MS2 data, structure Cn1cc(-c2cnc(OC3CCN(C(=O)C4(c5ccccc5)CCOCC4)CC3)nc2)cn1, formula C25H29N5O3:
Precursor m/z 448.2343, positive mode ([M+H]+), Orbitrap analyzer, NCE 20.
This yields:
84.0807 0.023 = C5H10N+
160.1119 0.029 = C11H14N+
161.0961 0.878 = C11H13O+
177.0772 0.254 = C8H9N4O+
230.1178 0.397 = C14H16NO2+
270.1493 0.051 = C17H20NO2+
272.1647 1.000 = C17H22NO2+
370.1172 0.057
448.2331 0.033 = C25H30N5O3+
